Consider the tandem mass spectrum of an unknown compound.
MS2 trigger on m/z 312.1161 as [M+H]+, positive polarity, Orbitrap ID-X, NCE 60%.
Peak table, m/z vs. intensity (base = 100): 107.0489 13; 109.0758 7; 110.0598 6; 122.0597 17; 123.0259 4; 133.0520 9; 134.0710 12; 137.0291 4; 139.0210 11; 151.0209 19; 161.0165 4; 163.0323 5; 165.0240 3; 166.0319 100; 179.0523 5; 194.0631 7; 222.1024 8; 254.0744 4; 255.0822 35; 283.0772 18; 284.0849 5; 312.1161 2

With [M+H]+ as the ion type, we get M = 312.1161 - 1.0073 = 311.1088.
5 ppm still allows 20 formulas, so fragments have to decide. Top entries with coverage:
C17H17N3OS -1.3 ppm, 100%
C9H19ClFN7S -2.2 ppm, 51%
C14H18FN3O2S -5.0 ppm, 76%
Result: C17H17N3OS explains the most MS/MS signal at -1.3 ppm, RDBE 11.
Reading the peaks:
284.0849 C15H14N3OS+, loss of ethylene (C2H4)
283.0772 C15H13N3OS+, loss of C2H5
254.0744 C14H12N3S+, loss of C3H6O
163.0323 C8H7N2S+, loss of C9H11NO
161.0165 C8H5N2S+, loss of C9H13NO
109.0758 C6H9N2+, loss of C11H9NOS
107.0489 C7H7O+, loss of C10H11N3S
Fragment-to-structure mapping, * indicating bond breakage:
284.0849 *Oc1ccc(-c2csc(Nc3cc(C)ccn3)n2)cc1
283.0772 *Oc1ccc(-c2csc(Nc3cc(C)ccn3)n2)cc1
254.0744 *c1ccc(-c2csc(Nc3cc(*)ccn3)n2)cc1
109.0758 *Nc1cc(C)ccn1
Match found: C17H17N3OS / C(C)Oc1ccc(-c2csc(Nc3cc(C)ccn3)n2)cc1
